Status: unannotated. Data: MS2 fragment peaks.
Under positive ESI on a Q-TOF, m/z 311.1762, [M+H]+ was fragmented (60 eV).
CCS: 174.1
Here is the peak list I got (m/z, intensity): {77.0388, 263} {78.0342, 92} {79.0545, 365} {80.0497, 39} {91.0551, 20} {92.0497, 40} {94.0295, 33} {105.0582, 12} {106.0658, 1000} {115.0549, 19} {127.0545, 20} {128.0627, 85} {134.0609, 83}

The [M+H]+ assignment implies a neutral mass of 311.1762 - 1.0073 = 310.1689 Da.
Mass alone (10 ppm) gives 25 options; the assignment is C19H22N2O2, error +2.6 ppm, RDBE 10.
Proposed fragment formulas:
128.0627 C10H8+, loss of C9H15N2O2
106.0658 C7H8N+, loss of C12H15NO2
79.0545 C6H7+, loss of C13H16N2O2
78.0342 C5H4N+, loss of C14H19NO2
77.0388 C6H5+, loss of C13H18N2O2; phenyl
Fragment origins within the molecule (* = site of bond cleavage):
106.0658 *c1cccn1C1CC1
79.0545 *c1ccccc1
77.0388 *c1ccccc1
The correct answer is 1-cyclopropyl-N-{[(2S,3R)-2-phenyloxolan-3-yl]methyl}-1H-pyrrole-2-carboxamide, C19H22N2O2, SMILES O=C(NCC1CCOC1c1ccccc1)c1cccn1C1CC1.
